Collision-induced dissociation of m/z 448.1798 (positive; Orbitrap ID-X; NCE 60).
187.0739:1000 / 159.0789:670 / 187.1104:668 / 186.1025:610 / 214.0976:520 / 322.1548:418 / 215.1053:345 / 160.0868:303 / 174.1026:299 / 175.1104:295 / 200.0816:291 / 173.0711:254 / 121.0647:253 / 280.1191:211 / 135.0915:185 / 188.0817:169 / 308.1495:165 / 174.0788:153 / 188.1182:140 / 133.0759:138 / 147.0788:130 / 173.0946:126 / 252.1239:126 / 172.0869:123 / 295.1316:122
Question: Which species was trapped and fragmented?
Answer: [M+H]+
Question: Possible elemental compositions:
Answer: C24H25N5O2S (-0.8 ppm), C18H28Cl2FN7O (+2.0 ppm), C23H30Cl2F3N (+4.0 ppm); 91 CHNOPSFCl formulas within 5 ppm
Question: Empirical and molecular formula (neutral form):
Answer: C24H25N5O2S
Question: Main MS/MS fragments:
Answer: 187.1104 C11H13N3+; 187.0739 C10H9N3O+; 159.0789 C9H9N3+
Question: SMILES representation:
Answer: c1c(NC(=O)COc2cccc(C)c2)ccc2c1nc(CSc1nccc(C)n1)n2CC
